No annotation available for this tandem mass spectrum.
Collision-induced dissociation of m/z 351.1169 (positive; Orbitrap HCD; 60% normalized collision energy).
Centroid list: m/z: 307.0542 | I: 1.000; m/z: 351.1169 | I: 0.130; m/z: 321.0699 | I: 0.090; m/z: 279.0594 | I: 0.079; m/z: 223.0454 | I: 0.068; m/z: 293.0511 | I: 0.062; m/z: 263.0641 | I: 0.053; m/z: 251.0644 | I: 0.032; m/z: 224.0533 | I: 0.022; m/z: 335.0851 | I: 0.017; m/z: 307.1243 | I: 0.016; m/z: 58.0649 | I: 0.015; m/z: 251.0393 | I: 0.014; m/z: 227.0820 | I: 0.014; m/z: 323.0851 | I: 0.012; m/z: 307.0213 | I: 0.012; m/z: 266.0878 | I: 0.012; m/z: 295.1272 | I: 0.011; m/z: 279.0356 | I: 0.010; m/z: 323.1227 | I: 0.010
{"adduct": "[M+H]+", "neutral_mass": "350.1089", "precursor_ion": "C20H19N2O2S+", "fragments": "321.0699 C18H13N2O2S+; 307.0542 C17H11N2O2S+; 279.0594 C16H11N2OS+; 263.0641 C16H11N2S+; 251.0644 C15H11N2S+", "neutral_losses": "C4H8O2 (C4H8O2) to 263.0641", "formula": "C20H18N2O2S", "rdbe": "13", "class": "Coumarins and derivatives", "np_class": "Shikimates and Phenylpropanoids; Coumarins", "groups": "aniline nitrogen; benzene ring; thiazole", "smiles": "c1cc2cc(-c3nc4ccccc4s3)c(=O)oc2cc1N(CC)CC", "name": "Coumarin 6", "main_genus": "Ferula"}
